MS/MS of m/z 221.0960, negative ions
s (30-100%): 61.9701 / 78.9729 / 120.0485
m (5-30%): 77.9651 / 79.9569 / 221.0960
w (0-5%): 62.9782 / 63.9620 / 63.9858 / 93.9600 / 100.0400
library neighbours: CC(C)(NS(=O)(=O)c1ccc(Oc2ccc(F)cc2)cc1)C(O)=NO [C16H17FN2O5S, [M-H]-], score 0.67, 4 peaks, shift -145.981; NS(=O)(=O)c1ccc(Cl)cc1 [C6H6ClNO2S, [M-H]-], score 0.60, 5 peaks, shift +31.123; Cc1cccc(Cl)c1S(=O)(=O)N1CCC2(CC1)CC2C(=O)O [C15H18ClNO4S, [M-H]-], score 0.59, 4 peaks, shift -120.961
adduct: [M-H]-
formula: C8H18N2O3S
smiles: CCCCS(=N)(=O)CCC(N)C(=O)O
instrument: Orbitrap ID-X
collision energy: NCE 15/20/60 merged
